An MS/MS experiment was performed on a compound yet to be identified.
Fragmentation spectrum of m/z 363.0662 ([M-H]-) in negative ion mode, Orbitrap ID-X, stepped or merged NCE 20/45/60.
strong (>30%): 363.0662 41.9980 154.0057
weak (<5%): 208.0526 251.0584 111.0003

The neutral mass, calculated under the [M-H]- assumption, is 363.0662 + 1.0073 = 364.0735 Da.
Accurate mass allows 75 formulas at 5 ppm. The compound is C18H18Cl2N2O2 (-2.9 ppm, 10 rings plus double bonds).
Consistent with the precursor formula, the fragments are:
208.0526 C11H11ClNO-, loss of C7H6ClNO
41.9980 CNO-, loss of C17H17Cl2NO; cyanate
Annotation: O=C(NCCCCNC(=O)c1cccc(Cl)c1)c1cccc(Cl)c1, C18H18Cl2N2O2
